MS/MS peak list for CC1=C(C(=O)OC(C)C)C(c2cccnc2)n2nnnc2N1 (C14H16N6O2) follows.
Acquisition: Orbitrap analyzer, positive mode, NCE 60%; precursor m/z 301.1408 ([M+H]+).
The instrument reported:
{"mz_array": [80.0492,117.0446,118.0524,158.0712,131.0602,144.0555,135.0552,143.0603], "intensity_array": [100,66,50,35,29,28,26,23]}
